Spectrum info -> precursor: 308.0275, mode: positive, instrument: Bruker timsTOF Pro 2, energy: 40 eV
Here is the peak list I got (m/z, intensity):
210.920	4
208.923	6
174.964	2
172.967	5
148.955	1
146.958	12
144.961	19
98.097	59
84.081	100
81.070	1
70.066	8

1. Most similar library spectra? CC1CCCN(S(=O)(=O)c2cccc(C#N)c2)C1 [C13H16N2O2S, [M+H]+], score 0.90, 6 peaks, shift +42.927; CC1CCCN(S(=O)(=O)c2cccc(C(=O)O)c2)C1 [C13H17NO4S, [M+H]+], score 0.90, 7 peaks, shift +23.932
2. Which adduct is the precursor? [M+H]+
3. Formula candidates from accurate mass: C12H15Cl2NO2S (+0.5 ppm), C10H5N5O7 (+4.3 ppm), C8H7F2N5O4S (+5.0 ppm); 70 CHNOPSFCl formulas within 10 ppm
4. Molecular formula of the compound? C12H15Cl2NO2S
5. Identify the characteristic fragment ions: 84.081 = tetrahydropyridinium (piperidine type)
6. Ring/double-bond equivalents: 5
7. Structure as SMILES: CC1CCCN(S(=O)(=O)c2ccc(Cl)c(Cl)c2)C1
8. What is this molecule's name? 1-(3,4-dichlorobenzenesulfonyl)-3-methylpiperidine
